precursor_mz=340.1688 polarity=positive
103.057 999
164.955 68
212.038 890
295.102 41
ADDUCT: [M+H]+
FORMULA: C16H25N3O3S
PRECURSOR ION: C16H26N3O3S+
SMILES: O=C(c1cc(S(N)(=O)=O)cc(C)c1C)N1CC(C)N(C)CC1C
INSTRUMENT: Bruker timsTOF Pro 2
COLLISION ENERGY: 60 eV
CCS: 205.9
